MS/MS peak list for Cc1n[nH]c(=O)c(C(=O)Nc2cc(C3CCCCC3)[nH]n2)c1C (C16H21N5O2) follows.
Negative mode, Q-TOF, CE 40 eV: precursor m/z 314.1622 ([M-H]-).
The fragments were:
mz,intensity,formula
123.057,15,C6H7N2O-
164.119,5,C9H14N3-
190.099,100,C10H12N3O-
314.162,4,C16H20N5O2-
CCS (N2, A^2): 183.3
